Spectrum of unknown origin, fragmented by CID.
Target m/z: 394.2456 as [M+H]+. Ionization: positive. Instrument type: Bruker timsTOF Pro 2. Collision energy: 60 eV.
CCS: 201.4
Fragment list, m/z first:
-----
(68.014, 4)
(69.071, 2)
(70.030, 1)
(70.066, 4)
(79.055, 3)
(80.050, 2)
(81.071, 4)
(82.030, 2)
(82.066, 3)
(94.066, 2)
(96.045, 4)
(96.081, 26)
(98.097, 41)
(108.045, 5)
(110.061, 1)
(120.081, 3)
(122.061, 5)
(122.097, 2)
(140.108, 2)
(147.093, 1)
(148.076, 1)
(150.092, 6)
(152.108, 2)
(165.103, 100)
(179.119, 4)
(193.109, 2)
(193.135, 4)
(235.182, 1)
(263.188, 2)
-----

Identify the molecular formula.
C19H31N5O4
Structure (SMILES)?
CC(C)CCn1cc(C(=O)N2CCCCC2COC(=O)N2CCOCC2)nn1
